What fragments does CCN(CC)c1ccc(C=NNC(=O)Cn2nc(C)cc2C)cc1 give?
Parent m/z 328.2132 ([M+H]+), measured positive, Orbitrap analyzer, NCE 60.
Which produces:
productMz = [79.054, 82.065, 97.076, 105.070, 109.076, 118.065, 120.081, 131.060, 133.076, 133.089, 145.076, 148.099, 159.092, 160.099, 161.107, 173.108, 175.123, 176.131, 177.139, 204.150]
h = [47, 58, 329, 39, 572, 41, 45, 114, 40, 41, 62, 39, 57, 40, 1000, 72, 157, 423, 170, 72]
label = ["C6H7+", "", "C5H9N2+", "C8H9+", "C6H9N2+", "C8H8N+", "C8H10N+", "C8H7N2+", "C8H9N2+", "C9H11N+", "C9H9N2+", "C9H12N2+", "C10H11N2+", "C10H12N2+", "C10H13N2+", "C11H13N2+", "C11H15N2+", "C11H16N2+", "C11H17N2+", "C12H18N3+"]
